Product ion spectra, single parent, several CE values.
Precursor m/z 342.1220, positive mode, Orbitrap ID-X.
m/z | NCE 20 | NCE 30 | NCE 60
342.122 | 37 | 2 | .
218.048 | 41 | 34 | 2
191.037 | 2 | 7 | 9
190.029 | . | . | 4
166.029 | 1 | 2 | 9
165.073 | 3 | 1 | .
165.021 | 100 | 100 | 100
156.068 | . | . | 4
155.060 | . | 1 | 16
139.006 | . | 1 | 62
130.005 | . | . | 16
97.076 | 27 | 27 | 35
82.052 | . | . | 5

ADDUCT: [M+H]+
FRAGMENTS: 165.021 C8H6ClN2+, 97.076 C5H9N2+
FORMULA: C16H16ClN7
SMILES: CCc1nccn1Cc1cn(Cc2cn3cc(Cl)ccc3n2)nn1
